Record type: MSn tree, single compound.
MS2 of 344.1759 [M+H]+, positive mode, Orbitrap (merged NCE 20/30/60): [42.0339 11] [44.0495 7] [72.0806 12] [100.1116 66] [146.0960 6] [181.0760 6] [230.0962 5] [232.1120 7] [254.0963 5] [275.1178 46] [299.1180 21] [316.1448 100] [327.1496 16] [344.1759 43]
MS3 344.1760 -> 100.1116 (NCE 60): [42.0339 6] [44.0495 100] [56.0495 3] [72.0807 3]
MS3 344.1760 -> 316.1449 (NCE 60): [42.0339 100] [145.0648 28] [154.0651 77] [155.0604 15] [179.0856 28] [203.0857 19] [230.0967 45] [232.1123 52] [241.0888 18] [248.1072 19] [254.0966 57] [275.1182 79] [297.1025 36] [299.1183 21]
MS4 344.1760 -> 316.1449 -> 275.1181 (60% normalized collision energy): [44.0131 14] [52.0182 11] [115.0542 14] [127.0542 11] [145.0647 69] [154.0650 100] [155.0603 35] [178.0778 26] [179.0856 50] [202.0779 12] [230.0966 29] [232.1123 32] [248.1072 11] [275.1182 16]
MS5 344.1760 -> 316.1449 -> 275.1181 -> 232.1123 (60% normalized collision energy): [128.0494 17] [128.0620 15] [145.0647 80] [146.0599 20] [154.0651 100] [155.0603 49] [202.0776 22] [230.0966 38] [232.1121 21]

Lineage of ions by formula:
C22H22N3O+ -(C2H4)-> C20H18N3O+ -(C2H3N)-> C18H15N2O+ -(CHNO)-> C17H14N+
formula: C22H21N3O
smiles: NC(=O)c1cnc(-c2ccc(C3(N)CCC3)cc2)c(-c2ccccc2)c1
name: AZD-26
